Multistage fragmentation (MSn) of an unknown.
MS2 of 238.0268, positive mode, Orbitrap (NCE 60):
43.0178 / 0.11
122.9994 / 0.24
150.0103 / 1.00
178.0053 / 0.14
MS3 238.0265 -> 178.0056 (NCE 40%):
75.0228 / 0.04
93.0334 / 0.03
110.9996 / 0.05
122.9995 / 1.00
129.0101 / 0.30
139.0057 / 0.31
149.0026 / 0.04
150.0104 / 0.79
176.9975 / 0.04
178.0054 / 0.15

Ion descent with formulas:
C11H9ClNO3+ -(C2H4O2)-> C9H5ClNO+
- Precursor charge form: [M+H]+
- Suggest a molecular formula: C11H8ClNO3
- Can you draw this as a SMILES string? Cc1oc(-c2ccc(Cl)cc2)nc1C(=O)O
